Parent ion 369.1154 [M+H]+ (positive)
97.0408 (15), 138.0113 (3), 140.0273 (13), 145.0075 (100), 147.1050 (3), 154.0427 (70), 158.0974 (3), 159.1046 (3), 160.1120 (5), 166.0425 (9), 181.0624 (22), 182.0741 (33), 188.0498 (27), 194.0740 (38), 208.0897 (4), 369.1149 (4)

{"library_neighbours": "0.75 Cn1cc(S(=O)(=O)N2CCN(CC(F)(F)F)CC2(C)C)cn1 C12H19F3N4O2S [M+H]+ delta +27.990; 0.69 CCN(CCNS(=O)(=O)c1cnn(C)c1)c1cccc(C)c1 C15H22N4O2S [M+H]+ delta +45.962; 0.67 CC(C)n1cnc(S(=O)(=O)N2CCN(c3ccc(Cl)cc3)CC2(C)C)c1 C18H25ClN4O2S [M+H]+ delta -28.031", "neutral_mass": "368.1074", "candidate_formulas": "C16H21ClN4O2S (+2.0 ppm), C13H24F4O3S2 (-5.9 ppm), C17H16N6O2S (+7.0 ppm), C13H17ClN8O3 (-8.4 ppm); 129 CHNOPSFCl formulas within 10 ppm", "formula": "C16H21ClN4O2S", "smiles": "Cn1nccc1S(=O)(=O)N1CCN(c2ccc(Cl)cc2)CC1(C)C", "instrument": "Bruker timsTOF Pro 2", "collision_energy": "40 eV", "ccs": "180.4"}
